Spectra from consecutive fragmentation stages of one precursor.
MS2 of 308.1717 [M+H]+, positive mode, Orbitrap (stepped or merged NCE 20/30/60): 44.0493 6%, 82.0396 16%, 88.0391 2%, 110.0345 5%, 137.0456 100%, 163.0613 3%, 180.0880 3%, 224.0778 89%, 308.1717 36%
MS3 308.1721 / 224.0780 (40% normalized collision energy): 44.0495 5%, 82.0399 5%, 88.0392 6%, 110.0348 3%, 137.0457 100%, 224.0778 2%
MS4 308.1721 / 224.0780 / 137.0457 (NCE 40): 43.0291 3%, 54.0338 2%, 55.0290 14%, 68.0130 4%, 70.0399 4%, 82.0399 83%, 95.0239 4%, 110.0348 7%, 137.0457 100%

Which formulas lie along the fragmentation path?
C14H22N5O3+, minus C6H12 gives C8H10N5O3+, minus C3H5NO2 gives C5H5N4O+
Neutral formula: C14H21N5O3
Propose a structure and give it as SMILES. CC(C)CC(C)OC(=O)NC(C)c1nnc2c(=O)[nH]ccn12
